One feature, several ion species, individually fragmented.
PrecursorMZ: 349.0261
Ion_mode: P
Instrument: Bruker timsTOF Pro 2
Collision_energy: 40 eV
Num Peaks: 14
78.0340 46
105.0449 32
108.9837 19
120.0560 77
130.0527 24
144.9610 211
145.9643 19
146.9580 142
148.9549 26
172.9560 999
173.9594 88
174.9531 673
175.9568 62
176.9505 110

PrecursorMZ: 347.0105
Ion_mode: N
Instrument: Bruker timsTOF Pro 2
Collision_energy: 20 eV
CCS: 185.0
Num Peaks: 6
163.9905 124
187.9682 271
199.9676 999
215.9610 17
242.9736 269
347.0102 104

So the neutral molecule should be 348.0188 from 349.0261 as [M+H]+, 348.0178 from 347.0105 as [M-H]-.
Question: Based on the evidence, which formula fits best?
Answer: C15H10Cl2N4O2
Question: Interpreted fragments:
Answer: from the [M-H]- precursor, 199.9676 C8H4Cl2NO-, 187.9682 C7H4Cl2NO-, 163.9905 C8H3ClNO-
Question: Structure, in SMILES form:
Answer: O=C(NCc1nc(-c2ccccn2)no1)c1ccc(Cl)c(Cl)c1
